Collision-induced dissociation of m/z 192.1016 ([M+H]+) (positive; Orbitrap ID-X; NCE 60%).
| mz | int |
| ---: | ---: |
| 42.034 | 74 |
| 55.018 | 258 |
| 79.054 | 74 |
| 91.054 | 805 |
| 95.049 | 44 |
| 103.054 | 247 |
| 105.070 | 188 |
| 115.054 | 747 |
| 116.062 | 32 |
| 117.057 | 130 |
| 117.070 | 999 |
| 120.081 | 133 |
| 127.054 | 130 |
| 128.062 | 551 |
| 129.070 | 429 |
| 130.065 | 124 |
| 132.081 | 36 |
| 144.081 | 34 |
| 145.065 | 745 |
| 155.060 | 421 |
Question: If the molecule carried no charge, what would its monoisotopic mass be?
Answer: 191.0946
Question: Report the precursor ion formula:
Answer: C11H14NO2+
Question: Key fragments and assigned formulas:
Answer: 145.065 C10H9O+; 128.062 C10H8+; 117.070 C9H9+; 115.054 C9H7+; 91.054 C7H7+
Question: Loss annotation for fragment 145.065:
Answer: CH5NO
Question: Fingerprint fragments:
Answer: 91.054 = benzyl/tropylium
Question: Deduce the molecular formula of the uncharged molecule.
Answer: C11H13NO2
Question: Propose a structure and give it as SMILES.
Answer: O=C(O)C1CNCC1c1ccccc1
